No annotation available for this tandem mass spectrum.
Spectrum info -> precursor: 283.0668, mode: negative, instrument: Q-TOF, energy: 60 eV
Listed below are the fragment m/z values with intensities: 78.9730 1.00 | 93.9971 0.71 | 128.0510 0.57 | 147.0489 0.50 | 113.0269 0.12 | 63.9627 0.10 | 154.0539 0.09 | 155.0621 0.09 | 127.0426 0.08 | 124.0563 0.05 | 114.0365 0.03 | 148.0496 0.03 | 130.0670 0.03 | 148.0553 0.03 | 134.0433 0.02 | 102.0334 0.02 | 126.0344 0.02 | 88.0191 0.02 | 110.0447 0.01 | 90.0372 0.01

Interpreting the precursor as [M-H]- gives M = 283.0668 + 1.0073, i.e. 284.0741 Da.
41 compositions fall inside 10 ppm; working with C11H13FN4O2S (-0.9 ppm; RDBE 7).
Interpretation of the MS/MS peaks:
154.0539 C10H6N2-, loss of CH6FN2O2S
93.9971 CH4NO2S-, loss of C10H8FN3
78.9730 HNO2S-, loss of C11H11FN3
63.9627 O2S-, loss of C11H12FN4
Fragmentation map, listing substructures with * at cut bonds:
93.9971 *NS(C)(=O)=O
78.9730 *NS(*)(=O)=O
Formula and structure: C11H13FN4O2S; c1cc(C)c(-n2cc(CNS(C)(=O)=O)nn2)c(F)c1
